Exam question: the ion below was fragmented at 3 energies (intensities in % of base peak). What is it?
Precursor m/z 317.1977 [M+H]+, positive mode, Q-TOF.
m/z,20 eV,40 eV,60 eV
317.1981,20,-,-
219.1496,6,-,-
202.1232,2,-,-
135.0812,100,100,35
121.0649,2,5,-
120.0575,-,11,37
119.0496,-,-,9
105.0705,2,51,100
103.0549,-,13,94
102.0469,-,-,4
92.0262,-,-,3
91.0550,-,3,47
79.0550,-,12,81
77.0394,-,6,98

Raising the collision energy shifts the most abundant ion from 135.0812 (C9H11O+) to 105.0705 (C8H9+).
Q: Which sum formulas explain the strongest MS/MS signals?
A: 135.0812 C9H11O+; 120.0575 C6H6N3+; 105.0705 C8H9+; 103.0549 C8H7+; 91.0550 C7H7+; 79.0550 C6H7+; 77.0394 C6H5+
Q: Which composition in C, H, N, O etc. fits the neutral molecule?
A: C17H24N4O2
Q: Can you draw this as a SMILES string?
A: n1(CCc2ccc(OC)cc2)nnc(NC(=O)CCC)c1CC
Q: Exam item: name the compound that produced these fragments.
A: N-{5-ethyl-1-[2-(4-methoxyphenyl)ethyl]-1H-1,2,3-triazol-4-yl}butanamide
